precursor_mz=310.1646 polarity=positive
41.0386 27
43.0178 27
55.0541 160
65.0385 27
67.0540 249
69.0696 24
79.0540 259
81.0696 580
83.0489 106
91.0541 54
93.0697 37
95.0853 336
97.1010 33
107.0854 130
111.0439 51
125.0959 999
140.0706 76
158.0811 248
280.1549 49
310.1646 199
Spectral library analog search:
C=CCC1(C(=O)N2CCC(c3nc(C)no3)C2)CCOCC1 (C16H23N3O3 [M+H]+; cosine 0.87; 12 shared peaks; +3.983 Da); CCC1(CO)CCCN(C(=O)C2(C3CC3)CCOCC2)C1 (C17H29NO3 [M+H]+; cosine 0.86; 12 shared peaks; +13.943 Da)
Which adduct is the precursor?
[M+H]+
Theoretical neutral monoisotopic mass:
309.1576
Based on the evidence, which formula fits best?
C16H23NO5
Can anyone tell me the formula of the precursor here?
C16H24NO5+
Assign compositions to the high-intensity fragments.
125.0959 C8H13O+, 95.0853 C7H11+, 81.0696 C6H9+
Output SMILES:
C1CC(C(=O)N2CC3COCC3(C(=O)O)C2)(C2CC2)CCO1
Instrument:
Orbitrap ID-X, MSn scans merged into one pseudo-MS2
Collision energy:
merged NCE 20/30/40/60
